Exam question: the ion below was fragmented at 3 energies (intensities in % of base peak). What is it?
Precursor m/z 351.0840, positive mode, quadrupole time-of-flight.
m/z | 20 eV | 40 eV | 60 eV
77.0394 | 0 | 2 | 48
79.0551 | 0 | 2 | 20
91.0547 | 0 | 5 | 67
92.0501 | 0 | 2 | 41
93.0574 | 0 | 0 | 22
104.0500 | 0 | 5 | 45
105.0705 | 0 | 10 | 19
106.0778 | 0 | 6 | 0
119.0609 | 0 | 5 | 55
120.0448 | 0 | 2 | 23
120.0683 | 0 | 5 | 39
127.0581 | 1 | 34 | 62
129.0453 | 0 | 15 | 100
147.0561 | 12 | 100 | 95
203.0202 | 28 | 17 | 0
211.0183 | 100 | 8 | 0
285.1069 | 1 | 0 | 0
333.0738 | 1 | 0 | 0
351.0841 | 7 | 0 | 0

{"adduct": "[M+H]+", "fragments": "203.0202 C8H11O2S2+, 147.0561 C8H7N2O+, 129.0453 C8H5N2+, 127.0581 C7H11S+, 120.0683 C7H8N2+, 120.0448 C7H6NO+, 119.0609 C7H7N2+, 104.0500 C7H6N+", "formula": "C16H18N2O3S2", "smiles": "CC(C)(C)c1ccc(S(=O)(=O)Nc2cccc3c2C(=O)NC3)s1"}
